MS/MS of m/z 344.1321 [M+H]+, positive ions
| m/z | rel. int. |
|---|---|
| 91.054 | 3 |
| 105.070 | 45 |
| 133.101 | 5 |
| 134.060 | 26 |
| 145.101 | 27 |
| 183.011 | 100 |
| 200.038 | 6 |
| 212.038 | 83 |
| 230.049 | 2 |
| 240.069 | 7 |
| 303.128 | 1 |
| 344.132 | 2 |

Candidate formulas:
C12H27ClN3O2PS (-0.6 ppm), C19H21NO3S (+1.8 ppm), C10H22ClN5O6 (-3.0 ppm), C11H25N3O5S2 (+3.7 ppm), C9H19F6N5S (-5.0 ppm); 30 CHNOPSFCl formulas within 5 ppm
Candidate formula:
C19H21NO3S
Anyone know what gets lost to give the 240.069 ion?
C8H8
Any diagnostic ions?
91.054 = benzyl/tropylium
Any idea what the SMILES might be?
CC1(C)CN(C(=O)c2ccc(S(C)(=O)=O)cc2)C1c1ccccc1
Which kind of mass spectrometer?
Orbitrap ID-X
Collision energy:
NCE 20%
